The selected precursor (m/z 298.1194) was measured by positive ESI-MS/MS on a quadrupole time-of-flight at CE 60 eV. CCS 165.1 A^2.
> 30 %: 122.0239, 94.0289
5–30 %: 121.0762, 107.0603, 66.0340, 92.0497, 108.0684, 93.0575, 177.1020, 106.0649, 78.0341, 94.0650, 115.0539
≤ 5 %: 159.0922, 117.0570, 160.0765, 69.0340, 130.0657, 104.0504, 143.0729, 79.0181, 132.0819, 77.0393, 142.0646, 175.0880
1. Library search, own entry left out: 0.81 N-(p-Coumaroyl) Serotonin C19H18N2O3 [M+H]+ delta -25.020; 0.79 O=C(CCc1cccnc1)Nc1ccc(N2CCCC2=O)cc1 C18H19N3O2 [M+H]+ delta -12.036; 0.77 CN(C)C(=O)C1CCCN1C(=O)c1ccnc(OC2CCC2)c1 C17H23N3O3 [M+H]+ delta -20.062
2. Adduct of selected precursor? [M+H]+
3. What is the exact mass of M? 297.1113
4. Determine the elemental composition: C16H15N3O3
5. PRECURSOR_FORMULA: C16H16N3O3+
6. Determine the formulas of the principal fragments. 122.0239 C6H4NO2+, 121.0762 C7H9N2+, 107.0603 C6H7N2+, 94.0289 C5H4NO+, 66.0340 C4H4N+
7. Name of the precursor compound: 6-hydroxy-N-[4-(2-oxopyrrolidin-1-yl)phenyl]pyridine-3-carboxamide
8. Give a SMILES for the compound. O=C(Nc1ccc(N2CCCC2=O)cc1)c1ccc(O)nc1
